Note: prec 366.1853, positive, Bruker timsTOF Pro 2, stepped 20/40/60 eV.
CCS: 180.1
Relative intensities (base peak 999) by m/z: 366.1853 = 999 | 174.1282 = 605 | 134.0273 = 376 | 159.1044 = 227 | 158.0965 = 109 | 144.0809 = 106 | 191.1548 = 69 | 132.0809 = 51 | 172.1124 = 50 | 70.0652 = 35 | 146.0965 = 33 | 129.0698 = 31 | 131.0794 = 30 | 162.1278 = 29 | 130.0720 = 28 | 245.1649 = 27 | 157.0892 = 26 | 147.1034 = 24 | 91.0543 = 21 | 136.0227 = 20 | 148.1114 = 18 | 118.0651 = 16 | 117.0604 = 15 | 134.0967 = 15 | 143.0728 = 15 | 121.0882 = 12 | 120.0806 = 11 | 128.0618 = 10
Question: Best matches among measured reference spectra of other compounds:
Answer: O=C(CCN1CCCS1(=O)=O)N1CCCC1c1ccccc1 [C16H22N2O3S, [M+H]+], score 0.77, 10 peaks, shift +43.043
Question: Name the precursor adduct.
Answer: [M+H]+
Question: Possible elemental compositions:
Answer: C16H21F2N7O (+1.3 ppm), C18H27N3O3S (+1.9 ppm), C23H24FNO2 (-3.0 ppm), C11H21F6N7 (+4.8 ppm); 52 CHNOPSFCl formulas within 10 ppm
Question: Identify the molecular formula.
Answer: C18H27N3O3S
Question: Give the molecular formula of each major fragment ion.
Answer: 191.1548 C12H19N2+; 174.1282 C12H16N+; 172.1124 C12H14N+; 159.1044 C11H13N+; 158.0965 C11H12N+; 144.0809 C10H10N+; 134.0273 C4H8NO2S+; 132.0809 C9H10N+
Question: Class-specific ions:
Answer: 70.0652 = pyrrolinium (proline/pyrrolidine immonium)
Question: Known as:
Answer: 2-(3-{2-[3-(dimethylamino)phenyl]pyrrolidin-1-yl}-3-oxopropyl)-1lambda6,2-thiazolidine-1,1-dione
Question: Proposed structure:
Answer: N1(CCC(=O)N2CCCC2c2cccc(N(C)C)c2)CCCS1(=O)=O
